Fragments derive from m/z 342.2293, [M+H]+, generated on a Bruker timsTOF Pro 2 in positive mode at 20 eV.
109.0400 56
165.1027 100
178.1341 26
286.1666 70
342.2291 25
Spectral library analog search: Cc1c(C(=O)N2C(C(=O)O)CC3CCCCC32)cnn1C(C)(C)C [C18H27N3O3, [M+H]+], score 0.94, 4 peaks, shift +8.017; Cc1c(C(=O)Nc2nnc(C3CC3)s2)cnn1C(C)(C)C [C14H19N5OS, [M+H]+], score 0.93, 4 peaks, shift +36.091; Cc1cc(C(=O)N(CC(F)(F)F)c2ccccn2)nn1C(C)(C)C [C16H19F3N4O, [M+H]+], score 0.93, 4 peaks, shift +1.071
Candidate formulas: C19H27N5O (+1.4 ppm), C18H32ClN3O (-4.0 ppm), C18H31NO5 (+5.3 ppm), C13H29F2N5O3 (-5.3 ppm); 19 CHNOPSFCl formulas within 10 ppm
Q: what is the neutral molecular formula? C19H27N5O
Elemental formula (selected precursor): C19H28N5O+
SMILES: C(C)(C)(C)n1ncc(C(=O)N2CCN(Cc3ccncc3)CC2)c1C
